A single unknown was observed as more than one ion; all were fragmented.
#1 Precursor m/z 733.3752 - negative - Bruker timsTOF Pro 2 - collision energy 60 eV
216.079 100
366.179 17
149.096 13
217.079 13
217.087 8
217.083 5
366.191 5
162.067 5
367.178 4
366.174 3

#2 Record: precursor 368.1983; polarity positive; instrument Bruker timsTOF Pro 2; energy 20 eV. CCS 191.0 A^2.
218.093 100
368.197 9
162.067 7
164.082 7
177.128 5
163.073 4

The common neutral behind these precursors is 367.1912 from 733.3752 as [2M-H]-; 367.1910 from 368.1983 as [M+H]+.
{"formula": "C21H25N3O3", "fragments": "from the [2M-H]- precursor, 216.079 C11H10N3O2-, 162.067 C8H8N3O-, 149.096 C10H13O-", "smiles": "Cc1ccc(C(C)C)c(OC(C)C(=O)N2CC(=O)Nc3c(C)ccnc32)c1"}
